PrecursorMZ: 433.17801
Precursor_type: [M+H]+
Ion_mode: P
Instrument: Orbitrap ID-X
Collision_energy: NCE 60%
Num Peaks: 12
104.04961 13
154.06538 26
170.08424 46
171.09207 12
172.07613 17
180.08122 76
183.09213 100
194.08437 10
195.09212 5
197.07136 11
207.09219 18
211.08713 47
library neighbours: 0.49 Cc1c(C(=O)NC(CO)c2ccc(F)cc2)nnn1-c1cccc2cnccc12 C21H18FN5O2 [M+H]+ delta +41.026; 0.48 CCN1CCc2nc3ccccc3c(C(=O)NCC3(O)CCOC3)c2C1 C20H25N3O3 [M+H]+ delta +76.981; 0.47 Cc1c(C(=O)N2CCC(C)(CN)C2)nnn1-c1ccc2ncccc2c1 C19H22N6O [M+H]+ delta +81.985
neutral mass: 432.1699
candidate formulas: C24H29ClO5 (+0.9 ppm), C25H24F4O2 (-1.2 ppm), C26H20N6O (+2.0 ppm), C18H29F4O5P (+4.3 ppm); 94 CHNOPSFCl formulas within 5 ppm
formula: C26H20N6O
fragments: 211.08713 C13H11N2O+; 183.09213 C12H11N2+; 170.08424 C11H10N2+
groups: amide; benzene ring; pyridine
smiles: O=C(Cn1nnc(-c2ccncc2)c1-c1ccccc1)Nc1ccc(-c2ccccc2)cn1
name: IWP-O1
